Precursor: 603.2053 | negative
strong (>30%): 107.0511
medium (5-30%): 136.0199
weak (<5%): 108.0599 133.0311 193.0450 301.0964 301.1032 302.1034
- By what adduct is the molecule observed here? [2M-H]-
- Give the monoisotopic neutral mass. 302.1067
- Formula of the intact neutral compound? C16H15FN2O3
- Structural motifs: amide, phenol, benzene ring, aryl fluoride
- Translate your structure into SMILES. O=C(Cc1cccc(O)c1)Nc1ccc(F)c(C(=O)NC)c1
- Instrument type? Bruker timsTOF Pro 2
- CE: 60 eV
- CCS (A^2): 231.6
